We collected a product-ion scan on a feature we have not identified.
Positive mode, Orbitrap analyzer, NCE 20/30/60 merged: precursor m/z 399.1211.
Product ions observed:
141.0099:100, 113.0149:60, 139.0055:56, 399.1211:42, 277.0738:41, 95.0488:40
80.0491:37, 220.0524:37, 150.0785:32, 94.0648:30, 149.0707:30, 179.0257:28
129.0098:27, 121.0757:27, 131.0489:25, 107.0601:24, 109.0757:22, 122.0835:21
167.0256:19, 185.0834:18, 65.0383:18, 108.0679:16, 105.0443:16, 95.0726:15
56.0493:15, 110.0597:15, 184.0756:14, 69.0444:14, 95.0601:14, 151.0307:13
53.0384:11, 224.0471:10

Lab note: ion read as [M+H]+, so M = 399.1211 - 1.0073 = 398.1138 Da.
Formula: C20H19ClN4O3, -1.9 ppm, RDBE 13 (one of 97 candidates at 5 ppm).
With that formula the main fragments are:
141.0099 C7H6ClO+, loss of C13H14N4O2
129.0098 C6H6ClO+, loss of C14H14N4O2
113.0149 C6H6Cl+, loss of C14H14N4O3
107.0601 C6H7N2+, loss of C14H13ClN2O3
95.0488 C6H7O+, loss of C14H13ClN4O2
80.0491 C5H6N+, loss of C15H14ClN3O3
65.0383 C5H5+, loss of C15H15ClN4O3
Annotated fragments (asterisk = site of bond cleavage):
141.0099 *COc1ccc(Cl)cc1
129.0098 *Oc1ccc(Cl)cc1
113.0149 *c1ccc(Cl)cc1
95.0488 *Oc1ccccc1
The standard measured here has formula C20H19ClN4O3 and structure O=C(COc1ccc(Cl)cc1)N1CC(n2cc(COc3ccccc3)nn2)C1.
